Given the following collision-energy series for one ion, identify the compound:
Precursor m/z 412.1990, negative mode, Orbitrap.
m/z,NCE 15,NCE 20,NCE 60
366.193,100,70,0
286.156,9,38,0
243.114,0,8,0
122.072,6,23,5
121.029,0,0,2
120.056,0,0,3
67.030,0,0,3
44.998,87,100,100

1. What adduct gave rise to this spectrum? [M+HCOO]-
2. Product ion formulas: 366.193 C20H24N5O2-, 286.156 C16H20N3O2-, 122.072 C6H8N3-
3. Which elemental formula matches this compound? C20H25N5O2
4. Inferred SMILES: O=C(NCc1ccc(C(=O)N2CCCCC2)cc1)N1CCn2cncc2C1
